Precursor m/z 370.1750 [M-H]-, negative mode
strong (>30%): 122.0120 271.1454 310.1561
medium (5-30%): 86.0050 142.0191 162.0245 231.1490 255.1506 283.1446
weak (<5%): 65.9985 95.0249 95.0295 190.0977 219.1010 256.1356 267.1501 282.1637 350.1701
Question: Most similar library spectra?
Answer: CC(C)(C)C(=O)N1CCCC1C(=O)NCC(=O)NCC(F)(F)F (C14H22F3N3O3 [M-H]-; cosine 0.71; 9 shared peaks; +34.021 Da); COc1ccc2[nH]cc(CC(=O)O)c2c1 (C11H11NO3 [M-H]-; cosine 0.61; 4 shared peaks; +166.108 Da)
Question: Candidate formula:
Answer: C18H24F3N3O2
Question: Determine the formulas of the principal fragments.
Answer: 310.1561 C18H20N3O2-; 283.1446 C17H19N2O2-; 271.1454 C16H19N2O2-; 162.0245 C5H4F2N2O2-; 86.0050 C3HFNO-
Question: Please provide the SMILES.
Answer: CC1(C(=O)NCC(=O)NCC(F)(F)F)CCN(Cc2ccccc2)CC1
Question: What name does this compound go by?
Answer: 2-[(1-benzyl-4-methylpiperidin-4-yl)formamido]-N-(2,2,2-trifluoroethyl)acetamide
Question: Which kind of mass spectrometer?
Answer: Bruker timsTOF Pro 2
Question: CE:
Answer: 40 eV
Question: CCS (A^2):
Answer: 196.1
